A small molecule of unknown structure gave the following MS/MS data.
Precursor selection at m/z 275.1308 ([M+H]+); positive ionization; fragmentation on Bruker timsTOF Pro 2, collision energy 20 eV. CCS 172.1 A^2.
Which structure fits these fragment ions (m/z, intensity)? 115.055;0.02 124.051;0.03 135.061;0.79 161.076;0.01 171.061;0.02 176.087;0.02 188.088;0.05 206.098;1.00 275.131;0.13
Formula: C14H15FN4O
Smiles: O=C(CCn1ccnn1)NC1CC1c1cccc(F)c1
